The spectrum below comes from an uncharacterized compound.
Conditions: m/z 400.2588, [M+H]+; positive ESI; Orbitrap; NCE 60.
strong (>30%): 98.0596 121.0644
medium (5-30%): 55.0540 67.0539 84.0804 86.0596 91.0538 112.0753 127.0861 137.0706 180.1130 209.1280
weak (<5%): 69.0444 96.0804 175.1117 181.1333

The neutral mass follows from [M+H]+ as 400.2588 - 1.0073 = 399.2515 Da.
Within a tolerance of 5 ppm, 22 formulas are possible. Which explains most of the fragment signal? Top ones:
C18H34ClN7O +0.5 ppm, 100%
C17H34N7O2P +0.9 ppm, 100%
C23H33N3O3 -1.7 ppm, 100%
C16H30FN9O2 +2.2 ppm, 100%
C16H33N9OS -3.4 ppm, 100%
Tied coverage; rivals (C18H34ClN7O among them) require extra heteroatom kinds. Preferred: C23H33N3O3, -1.7 ppm, RDBE 9.
Fragment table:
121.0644 C8H9O+, loss of C15H25N3O2
98.0596 C5H8NO+, loss of C18H26N2O2
84.0804 C5H10N+, loss of C18H24N2O3; tetrahydropyridinium (piperidine type)
67.0539 C5H7+, loss of C18H27N3O3
55.0540 C4H7+, loss of C19H27N3O3
The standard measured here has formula C23H33N3O3 and structure COc1cccc(CC(NC(=O)C2CCCN(C(=O)N3CCCC3)C2)C2CC2)c1.
